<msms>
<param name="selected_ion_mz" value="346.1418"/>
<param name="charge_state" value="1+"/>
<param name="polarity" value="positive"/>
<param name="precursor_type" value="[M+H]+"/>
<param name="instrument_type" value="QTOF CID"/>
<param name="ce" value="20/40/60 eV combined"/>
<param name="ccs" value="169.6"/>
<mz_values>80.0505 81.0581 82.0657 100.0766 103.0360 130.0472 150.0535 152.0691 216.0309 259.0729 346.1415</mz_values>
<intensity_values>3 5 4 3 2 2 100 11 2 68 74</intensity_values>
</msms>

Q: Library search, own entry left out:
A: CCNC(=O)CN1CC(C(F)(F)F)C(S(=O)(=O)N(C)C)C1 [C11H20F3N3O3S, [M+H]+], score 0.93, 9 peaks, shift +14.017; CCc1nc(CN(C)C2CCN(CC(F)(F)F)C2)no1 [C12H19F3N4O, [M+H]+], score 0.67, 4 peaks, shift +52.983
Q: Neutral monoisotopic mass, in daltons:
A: 345.1334
Q: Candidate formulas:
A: C11H21F2N3O7 (-0.7 ppm), C15H24NO6P (+1.2 ppm), C12H22F3N3O3S (+3.3 ppm), C13H15F4N7 (+5.8 ppm); 64 CHNOPSFCl formulas within 10 ppm
Q: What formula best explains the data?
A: C12H22F3N3O3S
Q: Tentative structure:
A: C1C(S(=O)(=O)N(C)C)C(C(F)(F)F)CN1CCC(=O)N(C)C
